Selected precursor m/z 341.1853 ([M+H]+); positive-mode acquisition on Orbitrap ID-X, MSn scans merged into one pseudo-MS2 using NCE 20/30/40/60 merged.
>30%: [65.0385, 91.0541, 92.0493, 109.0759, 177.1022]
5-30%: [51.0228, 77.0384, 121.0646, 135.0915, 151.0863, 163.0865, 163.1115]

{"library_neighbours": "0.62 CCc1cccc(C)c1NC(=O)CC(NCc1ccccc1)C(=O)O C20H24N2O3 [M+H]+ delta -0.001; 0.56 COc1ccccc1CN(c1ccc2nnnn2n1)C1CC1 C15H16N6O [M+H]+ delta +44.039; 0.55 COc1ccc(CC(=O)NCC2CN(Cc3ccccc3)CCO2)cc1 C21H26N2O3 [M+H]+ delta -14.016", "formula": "C20H24N2O3", "fragments": "109.0759 C6H9N2+, 91.0541 C7H7+, 65.0385 C5H5+", "rdbe": "10", "groups": "amide; benzene ring", "smiles": "CC(=O)Nc1cccc(NC(=O)C(C)Oc2ccc(C(C)C)cc2)c1"}
